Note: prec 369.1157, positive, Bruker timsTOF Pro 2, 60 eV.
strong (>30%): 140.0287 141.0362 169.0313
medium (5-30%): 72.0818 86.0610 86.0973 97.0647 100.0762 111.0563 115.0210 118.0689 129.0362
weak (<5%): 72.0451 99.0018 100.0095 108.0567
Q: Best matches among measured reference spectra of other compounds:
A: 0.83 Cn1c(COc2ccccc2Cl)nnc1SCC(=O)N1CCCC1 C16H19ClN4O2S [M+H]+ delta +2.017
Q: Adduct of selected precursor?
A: [M+H]+
Q: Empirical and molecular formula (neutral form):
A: C16H21ClN4O2S
Q: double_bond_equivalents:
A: 8
Q: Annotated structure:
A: CCN(CC)C(=O)CSc1nnc(COc2ccccc2Cl)n1C
